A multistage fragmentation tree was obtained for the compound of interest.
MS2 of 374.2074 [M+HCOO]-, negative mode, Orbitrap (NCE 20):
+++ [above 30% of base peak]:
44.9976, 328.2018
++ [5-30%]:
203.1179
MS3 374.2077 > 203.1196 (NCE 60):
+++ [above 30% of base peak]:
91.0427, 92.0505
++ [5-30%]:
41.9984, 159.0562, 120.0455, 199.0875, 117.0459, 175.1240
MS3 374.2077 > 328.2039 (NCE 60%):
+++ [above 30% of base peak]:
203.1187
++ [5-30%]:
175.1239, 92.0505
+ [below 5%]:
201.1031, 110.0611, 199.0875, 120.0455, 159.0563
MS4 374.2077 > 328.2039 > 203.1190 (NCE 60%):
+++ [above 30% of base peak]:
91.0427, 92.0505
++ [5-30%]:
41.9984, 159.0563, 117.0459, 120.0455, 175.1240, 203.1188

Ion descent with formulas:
C20H28N3O4- -(C8H13NO3)-> C12H15N2O-
C20H28N3O4- -(CH2O2)-> C19H26N3O2- -(C7H11NO)-> C12H15N2O-
Q: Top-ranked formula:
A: C19H27N3O2
Q: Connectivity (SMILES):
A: O=C(Nc1cccc(C(=O)N2CCCCC2)c1)NC1CCCCC1
